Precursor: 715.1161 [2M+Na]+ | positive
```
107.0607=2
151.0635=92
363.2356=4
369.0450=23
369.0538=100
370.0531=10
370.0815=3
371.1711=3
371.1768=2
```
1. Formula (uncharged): C16H14N2O5S
2. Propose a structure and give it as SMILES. O=C1Cc2cc(S(=O)(=O)Nc3ccc4c(c3)OCCO4)ccc2N1
3. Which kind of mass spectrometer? Bruker timsTOF Pro 2
4. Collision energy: 40 eV
5. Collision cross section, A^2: 267.1
